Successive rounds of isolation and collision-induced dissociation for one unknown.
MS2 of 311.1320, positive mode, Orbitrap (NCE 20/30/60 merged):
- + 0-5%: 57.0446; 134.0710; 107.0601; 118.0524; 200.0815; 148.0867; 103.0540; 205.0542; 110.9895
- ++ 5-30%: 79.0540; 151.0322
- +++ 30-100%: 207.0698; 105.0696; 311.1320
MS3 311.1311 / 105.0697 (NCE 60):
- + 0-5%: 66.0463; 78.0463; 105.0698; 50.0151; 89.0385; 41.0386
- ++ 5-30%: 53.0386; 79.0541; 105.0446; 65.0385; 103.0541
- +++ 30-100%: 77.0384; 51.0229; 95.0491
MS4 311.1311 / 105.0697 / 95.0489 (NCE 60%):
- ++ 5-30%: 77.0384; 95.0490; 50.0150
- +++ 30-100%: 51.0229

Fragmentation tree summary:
C17H19N4S+, minus C9H10N4S gives C8H9+
adduct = [M+H]+
formula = C17H18N4S
smiles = Cc1ccc(CSc2nnc(-c3ccc(N)cc3)n2C)cc1
name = 4-{4-methyl-5-[(4-methylbenzyl)sulfanyl]-4H-1,2,4-triazol-3-yl}aniline
